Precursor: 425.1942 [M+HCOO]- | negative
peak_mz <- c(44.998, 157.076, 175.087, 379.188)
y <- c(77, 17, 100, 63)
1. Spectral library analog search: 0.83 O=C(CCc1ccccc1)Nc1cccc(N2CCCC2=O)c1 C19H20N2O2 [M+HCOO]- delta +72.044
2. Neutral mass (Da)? 380.1961
3. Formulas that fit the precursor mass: C20H24N6O2 (-0.2 ppm), C14H30Cl2N8 (-2.8 ppm), C19H28N2O6 (+3.3 ppm); 31 CHNOPSFCl formulas within 5 ppm
4. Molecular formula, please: C20H24N6O2
5. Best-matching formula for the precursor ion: C21H25N6O4-
6. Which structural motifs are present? lactam, urea, benzene ring, piperidine, pyrimidine
7. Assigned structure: O=C(Nc1ccccc1N1CCCC1=O)NC1CCCN(c2ncccn2)C1
8. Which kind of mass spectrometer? Orbitrap ID-X
9. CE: 20% (normalized)
